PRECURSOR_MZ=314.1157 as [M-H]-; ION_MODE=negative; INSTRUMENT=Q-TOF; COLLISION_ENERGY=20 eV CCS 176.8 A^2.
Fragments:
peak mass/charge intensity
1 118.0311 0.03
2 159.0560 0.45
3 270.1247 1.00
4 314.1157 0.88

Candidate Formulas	C16H23ClFNS (+1.9 ppm), C16H17N3O4 (+3.4 ppm), C14H14FN7O (-4.5 ppm), C13H21ClF3NO2 (+5.3 ppm), C21H17NO2 (-9.4 ppm); 44 CHNOPSFCl formulas within 10 ppm
Formula	C16H17N3O4
Neutral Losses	CO2 (carbon dioxide) to 270.1247
Smiles	c1(C)noc(-c2ccccc2C(=O)N2CCCC(C(=O)O)C2)n1
